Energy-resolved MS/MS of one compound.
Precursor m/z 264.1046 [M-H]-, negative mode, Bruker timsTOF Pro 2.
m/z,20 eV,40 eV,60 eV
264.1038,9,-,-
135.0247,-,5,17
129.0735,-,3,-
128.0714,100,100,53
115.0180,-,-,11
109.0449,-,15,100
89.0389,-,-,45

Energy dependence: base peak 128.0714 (C6H10NO2-) at low CE -> 109.0449 (C7H6F-) at high CE.
FRAGMENTS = 135.0247 C8H4FO-; 128.0714 C6H10NO2-; 115.0180 C8H3O-; 109.0449 C7H6F-; 89.0389 C7H5-
FORMULA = C14H16FNO3
NAME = 3-cyclopropyl-3-[2-(3-fluorophenyl)acetamido]propanoic acid
SMILES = O=C(O)CC(NC(=O)Cc1cccc(F)c1)C1CC1
